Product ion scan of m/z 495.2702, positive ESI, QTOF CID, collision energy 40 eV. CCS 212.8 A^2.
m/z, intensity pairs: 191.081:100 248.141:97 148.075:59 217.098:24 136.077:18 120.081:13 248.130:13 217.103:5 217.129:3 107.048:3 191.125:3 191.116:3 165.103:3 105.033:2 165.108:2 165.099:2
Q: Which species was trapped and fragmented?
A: [2M+H]+
Q: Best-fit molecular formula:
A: C13H17N3O2
Q: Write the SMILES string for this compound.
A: c1cc(CNC(=O)NCC=C)ccc1C(=O)NC
